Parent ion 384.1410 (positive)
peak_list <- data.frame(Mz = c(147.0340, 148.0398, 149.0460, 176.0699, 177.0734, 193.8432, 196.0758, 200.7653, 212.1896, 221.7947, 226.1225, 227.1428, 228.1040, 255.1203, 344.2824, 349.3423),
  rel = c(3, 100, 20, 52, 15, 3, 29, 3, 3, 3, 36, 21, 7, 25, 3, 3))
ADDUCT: [M+H]+
NEUTRAL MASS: 383.1333
FORMULA: C22H19F2NO3
FRAGMENTS: 226.1225 C15H16NO+; 196.0758 C13H10NO+; 176.0699 C10H10NO2+; 148.0398 C8H6NO2+
SMILES: CCOc1ccccc1NC(=O)C(Oc1ccc(F)cc1F)c1ccccc1
INSTRUMENT: Bruker timsTOF Pro 2
COLLISION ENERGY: 40 eV
CCS: 205.0
